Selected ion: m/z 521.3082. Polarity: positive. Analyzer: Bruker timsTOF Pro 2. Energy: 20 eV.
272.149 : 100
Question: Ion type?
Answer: [2M+Na]+
Question: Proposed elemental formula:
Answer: C12H19N5O
Question: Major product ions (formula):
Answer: 272.149 C12H19N5NaO+
